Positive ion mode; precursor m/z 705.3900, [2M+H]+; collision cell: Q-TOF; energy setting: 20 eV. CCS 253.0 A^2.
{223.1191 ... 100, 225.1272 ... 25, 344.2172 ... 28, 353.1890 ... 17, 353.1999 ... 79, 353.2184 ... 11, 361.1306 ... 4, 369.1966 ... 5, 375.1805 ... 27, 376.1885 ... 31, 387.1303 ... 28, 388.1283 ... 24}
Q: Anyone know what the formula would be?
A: C20H24N4O2
Q: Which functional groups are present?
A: amide, benzene ring
Q: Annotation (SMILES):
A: O=C(c1cn(C2CCOC2)nn1)N(C1CC1)C1CCCc2ccccc21
